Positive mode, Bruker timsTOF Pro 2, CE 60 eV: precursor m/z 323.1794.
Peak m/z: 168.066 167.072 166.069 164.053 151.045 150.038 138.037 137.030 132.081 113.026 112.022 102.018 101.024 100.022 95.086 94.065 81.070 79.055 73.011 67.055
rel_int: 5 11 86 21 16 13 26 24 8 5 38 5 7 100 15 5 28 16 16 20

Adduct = [M+H]+
Formula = C17H26N2O2S
Smiles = Cc1csc(C2(NC(=O)CCC3CCC(C)O3)CCCC2)n1
